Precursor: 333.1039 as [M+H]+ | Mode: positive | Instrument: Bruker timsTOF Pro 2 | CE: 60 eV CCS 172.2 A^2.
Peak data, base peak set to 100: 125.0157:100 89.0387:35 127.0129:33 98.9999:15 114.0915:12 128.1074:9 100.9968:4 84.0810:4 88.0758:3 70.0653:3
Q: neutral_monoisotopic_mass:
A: 332.0961
Q: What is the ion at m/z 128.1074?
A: C7H14NO+
Q: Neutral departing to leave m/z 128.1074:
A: C7H8ClNO2S
Q: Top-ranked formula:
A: C14H21ClN2O3S
Q: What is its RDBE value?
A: 5
Q: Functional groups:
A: tertiary amine, sulfonamide, benzene ring, morpholine, aryl chloride
Q: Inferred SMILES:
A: Cc1c(Cl)cccc1S(=O)(=O)NCC(C)N1CCOCC1
Q: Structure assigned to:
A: 3-chloro-2-methyl-N-[2-(morpholin-4-yl)propyl]benzene-1-sulfonamide
